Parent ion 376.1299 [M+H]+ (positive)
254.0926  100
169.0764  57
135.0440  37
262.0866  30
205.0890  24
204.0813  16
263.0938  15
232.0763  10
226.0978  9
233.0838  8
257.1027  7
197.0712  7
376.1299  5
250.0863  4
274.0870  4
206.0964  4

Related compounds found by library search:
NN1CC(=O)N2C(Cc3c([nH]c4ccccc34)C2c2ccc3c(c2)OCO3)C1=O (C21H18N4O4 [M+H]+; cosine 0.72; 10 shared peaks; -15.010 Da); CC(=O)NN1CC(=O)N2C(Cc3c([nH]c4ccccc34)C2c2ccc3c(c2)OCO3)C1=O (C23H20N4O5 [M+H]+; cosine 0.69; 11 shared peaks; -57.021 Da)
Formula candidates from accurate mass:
C11H26N3O7PS (-0.8 ppm), C18H18FN3O5 (-1.1 ppm), C21H17N3O4 (+1.9 ppm), C12H24Cl2FN5O3 (-3.7 ppm), C15H18N7O3P (+4.7 ppm); 53 CHNOPSFCl formulas within 5 ppm
What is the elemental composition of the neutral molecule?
C21H17N3O4
Resolved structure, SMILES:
c12ccccc1c1c([nH]2)C(c2ccc3c(c2)OCO3)N2C(=O)CNC(=O)C2C1
Compound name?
Nortadalafil
Instrument:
Orbitrap ID-X
Collision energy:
merged NCE 20/30/60
